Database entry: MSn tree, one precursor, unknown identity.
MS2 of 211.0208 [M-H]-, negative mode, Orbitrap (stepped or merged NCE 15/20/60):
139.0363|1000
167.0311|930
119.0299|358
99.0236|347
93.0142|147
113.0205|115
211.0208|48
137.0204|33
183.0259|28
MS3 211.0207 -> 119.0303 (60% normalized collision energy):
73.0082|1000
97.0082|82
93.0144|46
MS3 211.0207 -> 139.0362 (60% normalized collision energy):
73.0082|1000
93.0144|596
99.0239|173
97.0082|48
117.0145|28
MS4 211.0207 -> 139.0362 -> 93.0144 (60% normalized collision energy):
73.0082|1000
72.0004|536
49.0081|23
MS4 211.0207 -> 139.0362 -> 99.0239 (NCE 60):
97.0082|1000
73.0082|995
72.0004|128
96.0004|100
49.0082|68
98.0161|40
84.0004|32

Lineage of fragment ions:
C10H5F2O3- -(C2HFO3)-> C8H4F-
C10H5F2O3- -(C2O3)-> C8H5F2- -(C2H3F)-> C6H2F-
C10H5F2O3- -(C2O3)-> C8H5F2- -(F2H2)-> C8H3-
- Chemical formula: C10H6F2O3
- What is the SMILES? Cc1c(C(=O)O)oc2c(F)cc(F)cc12
